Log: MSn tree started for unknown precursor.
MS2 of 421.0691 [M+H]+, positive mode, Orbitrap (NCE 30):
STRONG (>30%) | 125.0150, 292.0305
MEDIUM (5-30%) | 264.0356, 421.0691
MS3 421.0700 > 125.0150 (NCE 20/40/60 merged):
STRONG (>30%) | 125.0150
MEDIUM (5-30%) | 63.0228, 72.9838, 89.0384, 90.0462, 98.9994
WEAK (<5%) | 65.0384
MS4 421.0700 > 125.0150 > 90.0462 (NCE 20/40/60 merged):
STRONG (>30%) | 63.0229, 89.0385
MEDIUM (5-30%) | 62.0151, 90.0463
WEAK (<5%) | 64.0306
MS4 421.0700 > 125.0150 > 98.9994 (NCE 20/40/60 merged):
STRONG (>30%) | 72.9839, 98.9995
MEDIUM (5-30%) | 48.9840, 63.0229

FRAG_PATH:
C19H16ClF2N4OS+ -(C12H10F2N4OS)-> C7H6Cl+ -(Cl)-> C7H6+
C19H16ClF2N4OS+ -(C12H10F2N4OS)-> C7H6Cl+ -(C2H2)-> C5H4Cl+
Determine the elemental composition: C19H15ClF2N4OS
Structure, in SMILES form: c1cc(Cl)ccc1CNc1cc(SCC(=O)Nc2cc(F)ccc2F)ncn1
